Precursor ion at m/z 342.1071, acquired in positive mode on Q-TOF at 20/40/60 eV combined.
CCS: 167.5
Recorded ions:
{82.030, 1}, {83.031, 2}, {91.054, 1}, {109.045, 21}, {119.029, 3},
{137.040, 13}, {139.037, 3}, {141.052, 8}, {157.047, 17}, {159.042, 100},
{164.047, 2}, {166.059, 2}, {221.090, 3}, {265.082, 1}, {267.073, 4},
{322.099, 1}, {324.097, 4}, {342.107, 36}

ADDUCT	[M+H]+
FORMULA	C15H14F3N3O3
SMILES	n1cc(C(=O)O)c(C(=O)N(C)Cc2cccc(C(F)(F)F)c2)n1C
